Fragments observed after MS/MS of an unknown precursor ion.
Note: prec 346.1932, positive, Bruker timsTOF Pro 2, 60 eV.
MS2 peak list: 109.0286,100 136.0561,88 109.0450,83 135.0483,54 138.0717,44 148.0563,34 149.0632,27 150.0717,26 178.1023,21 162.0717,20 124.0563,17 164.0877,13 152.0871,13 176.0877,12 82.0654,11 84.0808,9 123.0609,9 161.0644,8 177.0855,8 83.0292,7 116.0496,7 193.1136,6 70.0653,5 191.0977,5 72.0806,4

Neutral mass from [M+H]+: 346.1932 - 1.0073 = 345.1859 Da.
Note: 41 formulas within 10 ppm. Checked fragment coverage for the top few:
C19H24FN3O2 +1.9 ppm, 99%
C14H25ClFN7 +4.4 ppm, 86%
C16H28FN3O2S -7.8 ppm, 88%
Formula C19H24FN3O2 matches the most product ion signal (+1.9 ppm, 9 rings plus double bonds).
Peak-by-peak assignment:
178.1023 C11H13FN+, loss of C8H12N2O2
150.0717 C9H9FN+, loss of C10H16N2O2
149.0632 C9H8FN+, loss of C10H17N2O2
148.0563 C9H7FN+, loss of C10H18N2O2
138.0717 C8H9FN+, loss of C11H16N2O2
136.0561 C8H7FN+, loss of C11H18N2O2
135.0483 C8H6FN+, loss of C11H19N2O2
109.0450 C7H6F+, loss of C12H19N3O2; fluorobenzyl
109.0286 C6H5O2+, loss of C13H20FN3
Fragmentation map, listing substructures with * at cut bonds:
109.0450 *Cc1cc(F)ccc1*
109.0286 *C(=O)c1ccc(C)o1
The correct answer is N-{[5-fluoro-2-(4-methyl-1,4-diazepan-1-yl)phenyl]methyl}-5-methylfuran-2-carboxamide, C19H24FN3O2, SMILES Cc1ccc(C(=O)NCc2cc(F)ccc2N2CCCN(C)CC2)o1.
